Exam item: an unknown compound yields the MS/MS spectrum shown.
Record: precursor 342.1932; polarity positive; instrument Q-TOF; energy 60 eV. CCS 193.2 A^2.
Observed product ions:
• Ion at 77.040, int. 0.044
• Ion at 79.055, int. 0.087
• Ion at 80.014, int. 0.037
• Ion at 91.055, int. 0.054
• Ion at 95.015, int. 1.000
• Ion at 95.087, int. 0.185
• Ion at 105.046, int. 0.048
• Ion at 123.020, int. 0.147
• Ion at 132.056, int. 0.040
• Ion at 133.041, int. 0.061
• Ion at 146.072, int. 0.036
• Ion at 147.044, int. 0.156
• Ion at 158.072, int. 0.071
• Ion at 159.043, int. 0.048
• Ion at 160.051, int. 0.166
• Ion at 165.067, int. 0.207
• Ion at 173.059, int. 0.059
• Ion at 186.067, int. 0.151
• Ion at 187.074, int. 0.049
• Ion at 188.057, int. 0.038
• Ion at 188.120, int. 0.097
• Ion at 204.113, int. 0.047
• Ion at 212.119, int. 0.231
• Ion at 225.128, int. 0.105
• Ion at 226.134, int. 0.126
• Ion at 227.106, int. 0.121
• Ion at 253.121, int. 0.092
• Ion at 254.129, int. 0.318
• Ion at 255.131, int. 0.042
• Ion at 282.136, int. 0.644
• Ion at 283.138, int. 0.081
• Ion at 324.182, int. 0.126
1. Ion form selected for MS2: [M+H]+
2. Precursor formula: C18H24N5O2+
3. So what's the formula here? C18H23N5O2
4. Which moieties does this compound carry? amide; pyrazole
5. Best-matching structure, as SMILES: CCCn1nc(C(=O)Nc2cc(C3CC4CCC3C4)[nH]n2)ccc1=O
6. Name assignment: N-(5-{bicyclo[2.2.1]heptan-2-yl}-1H-pyrazol-3-yl)-6-oxo-1-propyl-1,6-dihydropyridazine-3-carboxamide
